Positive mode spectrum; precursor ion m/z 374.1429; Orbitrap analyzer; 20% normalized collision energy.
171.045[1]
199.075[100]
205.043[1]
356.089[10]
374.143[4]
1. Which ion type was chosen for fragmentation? [M+H]+
2. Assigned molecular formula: C20H23NO4S
3. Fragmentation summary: 199.075 C13H11O2+
4. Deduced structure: CCOc1ccc2ccccc2c1C(=O)N1CCC(SCC(=O)OC)C1
